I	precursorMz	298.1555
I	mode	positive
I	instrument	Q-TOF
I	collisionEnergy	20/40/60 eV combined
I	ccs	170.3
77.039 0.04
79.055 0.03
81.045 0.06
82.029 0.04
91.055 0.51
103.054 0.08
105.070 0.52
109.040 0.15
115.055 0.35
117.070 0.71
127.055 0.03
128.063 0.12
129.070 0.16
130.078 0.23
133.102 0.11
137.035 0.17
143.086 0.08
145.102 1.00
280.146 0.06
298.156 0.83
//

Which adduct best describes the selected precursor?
[M+H]+
Give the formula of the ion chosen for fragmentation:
C17H20N3O2+
What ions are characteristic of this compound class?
91.055 = benzyl/tropylium
Proposed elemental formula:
C17H19N3O2
RDBE:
10
What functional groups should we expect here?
amide, methoxy, benzene ring
What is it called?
1-ethyl-2-(6-methoxypyridazine-3-carbonyl)-1,2,3,4-tetrahydroisoquinoline
In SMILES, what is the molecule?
CCC1c2ccccc2CCN1C(=O)c1ccc(OC)nn1
